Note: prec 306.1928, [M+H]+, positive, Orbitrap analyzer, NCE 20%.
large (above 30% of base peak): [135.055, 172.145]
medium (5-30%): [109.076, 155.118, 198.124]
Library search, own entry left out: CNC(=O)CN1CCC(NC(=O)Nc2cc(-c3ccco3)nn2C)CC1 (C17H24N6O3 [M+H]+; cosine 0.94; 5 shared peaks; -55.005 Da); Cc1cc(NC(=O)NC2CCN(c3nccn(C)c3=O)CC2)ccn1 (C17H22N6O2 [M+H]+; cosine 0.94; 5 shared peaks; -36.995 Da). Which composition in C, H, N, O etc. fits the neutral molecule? C15H23N5O2. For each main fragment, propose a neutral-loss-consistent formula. 198.124 C9H16N3O2+; 172.145 C8H18N3O+; 155.118 C8H15N2O+; 135.055 C7H7N2O+; 109.076 C6H9N2+. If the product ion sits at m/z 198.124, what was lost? C6H8N2. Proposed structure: CNC(=O)CN1CCC(NC(=O)Nc2ccnc(C)c2)CC1.
